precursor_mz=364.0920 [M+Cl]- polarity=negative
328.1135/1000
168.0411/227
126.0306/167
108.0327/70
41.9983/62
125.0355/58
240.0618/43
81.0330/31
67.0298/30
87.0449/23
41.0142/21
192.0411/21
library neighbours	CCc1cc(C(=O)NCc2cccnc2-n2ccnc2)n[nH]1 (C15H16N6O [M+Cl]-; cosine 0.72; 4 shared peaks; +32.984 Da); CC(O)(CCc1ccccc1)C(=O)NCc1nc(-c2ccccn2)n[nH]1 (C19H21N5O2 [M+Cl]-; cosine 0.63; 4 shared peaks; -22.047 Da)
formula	C13H19N3O7
fragments	328.1135 C13H18N3O7-; 168.0411 C6H6N3O3-; 126.0306 C4H4N3O2-
diagnostic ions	41.9983 = cyanate
groups	ester; alcohol; pyrimidine
smiles	CC(C)C(=O)OCC1OC(n2ccc(NO)nc2=O)C(O)C1O
instrument	Orbitrap ID-X, MSn scans merged into one pseudo-MS2
collision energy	merged NCE 15/20/40/60
